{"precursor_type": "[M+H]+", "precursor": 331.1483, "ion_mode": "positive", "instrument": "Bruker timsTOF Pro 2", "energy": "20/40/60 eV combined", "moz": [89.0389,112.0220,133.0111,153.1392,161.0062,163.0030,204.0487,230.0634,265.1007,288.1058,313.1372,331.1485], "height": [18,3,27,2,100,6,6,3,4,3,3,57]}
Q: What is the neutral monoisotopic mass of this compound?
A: 330.1402
Q: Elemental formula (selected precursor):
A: C18H23N2O2S+
Q: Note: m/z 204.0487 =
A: C11H10NOS+
Q: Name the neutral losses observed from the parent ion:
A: H2O (water) to 313.1372
Q: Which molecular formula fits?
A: C18H22N2O2S
Q: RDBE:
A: 9
Q: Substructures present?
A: amide, alcohol, tertiary amine, benzene ring, piperazine, thiophene
Q: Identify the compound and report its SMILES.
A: O=C(c1cc2ccccc2s1)N1CCN(C2CCCC2O)CC1
